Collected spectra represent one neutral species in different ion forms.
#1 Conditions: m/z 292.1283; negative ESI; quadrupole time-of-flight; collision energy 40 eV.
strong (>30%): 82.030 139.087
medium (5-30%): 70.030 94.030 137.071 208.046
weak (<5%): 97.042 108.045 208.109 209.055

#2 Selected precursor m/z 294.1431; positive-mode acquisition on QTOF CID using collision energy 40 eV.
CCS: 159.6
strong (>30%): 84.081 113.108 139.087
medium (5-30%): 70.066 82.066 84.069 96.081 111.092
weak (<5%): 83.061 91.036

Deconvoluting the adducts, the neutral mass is 293.1356 from 292.1283 as [M-H]-; 293.1358 from 294.1431 as [M+H]+.
1. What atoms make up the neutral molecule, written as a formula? C12H18F3N3O2
2. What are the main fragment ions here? from the [M+H]+ precursor, 113.108 C6H13N2+; 96.081 C6H10N+; 84.081 C5H10N+; 84.069 C4H8N2+; 70.066 C4H8N+
3. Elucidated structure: CC(CC(F)(F)F)NC(=O)N1CCN(C2CC2)C(=O)C1
4. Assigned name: 4-cyclopropyl-3-oxo-N-(4,4,4-trifluorobutan-2-yl)piperazine-1-carboxamide
